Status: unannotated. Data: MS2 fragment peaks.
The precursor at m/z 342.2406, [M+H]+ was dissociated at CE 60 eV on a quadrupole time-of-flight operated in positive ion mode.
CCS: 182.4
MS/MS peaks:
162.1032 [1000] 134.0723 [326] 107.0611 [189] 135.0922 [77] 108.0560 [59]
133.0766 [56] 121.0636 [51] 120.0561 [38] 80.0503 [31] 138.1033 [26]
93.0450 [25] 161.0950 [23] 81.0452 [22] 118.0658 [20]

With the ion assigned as [M+H]+, the free molecule has mass 342.2406 - 1.0073 = 341.2333.
With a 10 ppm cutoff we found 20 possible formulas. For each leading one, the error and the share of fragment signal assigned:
C18H27N7 +1.6 ppm, 100%
C15H28FN7O -1.8 ppm, 100%
C15H31N7S -8.3 ppm, 100%
C18H32FN3S +9.5 ppm, 100%
Tied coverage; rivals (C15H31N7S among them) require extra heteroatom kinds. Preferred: C18H27N7, +1.6 ppm, RDBE 9.
Peak-by-peak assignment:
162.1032 C9H12N3+, loss of C9H16N4
135.0922 C8H11N2+, loss of C10H17N5
134.0723 C7H8N3+, loss of C11H20N4
133.0766 C8H9N2+, loss of C10H19N5
121.0636 C6H7N3+, loss of C12H21N4
108.0560 C5H6N3+, loss of C13H22N4
107.0611 C6H7N2+, loss of C12H21N5
Pieces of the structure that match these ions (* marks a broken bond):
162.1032 *Cc1cnc(N2CCCC2)nc1
121.0636 *c1nc2n(n1)CC(*)CC2
Candidate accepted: CC(C)c1nc2n(n1)CC(NCc1cnc(N3CCCC3)nc1)CC2, C18H27N7.
